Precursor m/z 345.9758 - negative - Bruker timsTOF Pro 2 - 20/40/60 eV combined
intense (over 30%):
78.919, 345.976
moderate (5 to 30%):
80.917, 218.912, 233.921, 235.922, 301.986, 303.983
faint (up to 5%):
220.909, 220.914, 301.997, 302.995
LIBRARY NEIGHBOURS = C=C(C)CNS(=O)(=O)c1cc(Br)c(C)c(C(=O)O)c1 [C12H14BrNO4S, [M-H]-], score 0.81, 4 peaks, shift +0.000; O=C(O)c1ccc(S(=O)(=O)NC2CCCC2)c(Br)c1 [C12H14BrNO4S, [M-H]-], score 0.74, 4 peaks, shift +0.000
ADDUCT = [M-H]-
NEUTRAL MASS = 346.9827
FORMULA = C12H14BrNO4S
SMILES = O=C(O)C1CCN(S(=O)(=O)c2ccccc2Br)CC1
